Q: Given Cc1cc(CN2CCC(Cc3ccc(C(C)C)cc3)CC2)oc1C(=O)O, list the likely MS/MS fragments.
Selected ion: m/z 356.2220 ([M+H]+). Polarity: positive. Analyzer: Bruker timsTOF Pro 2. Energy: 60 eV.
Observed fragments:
mz,intensity,formula
218.1912,3,C15H24N+
139.0397,100,C7H7O3+
133.1018,4,C10H13+
131.0870,3,C10H11+
111.0449,63,C6H7O2+
105.0706,3,C8H9+
95.0498,6,C6H7O+
93.0343,56,C6H5O+
83.0500,32,C5H7O+
CCS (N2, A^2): 200.2
